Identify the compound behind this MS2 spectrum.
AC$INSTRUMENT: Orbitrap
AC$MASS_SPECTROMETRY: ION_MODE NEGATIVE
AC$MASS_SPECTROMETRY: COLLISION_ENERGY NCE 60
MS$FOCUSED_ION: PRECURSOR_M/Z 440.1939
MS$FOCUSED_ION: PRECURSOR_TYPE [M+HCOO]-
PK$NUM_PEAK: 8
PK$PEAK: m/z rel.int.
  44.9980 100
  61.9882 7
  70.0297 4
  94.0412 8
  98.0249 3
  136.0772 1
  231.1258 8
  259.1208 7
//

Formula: C21H25N5O3
Smiles: COc1ccccc1N1CC(C(=O)NC2CCCN(c3ncccn3)C2)CC1=O
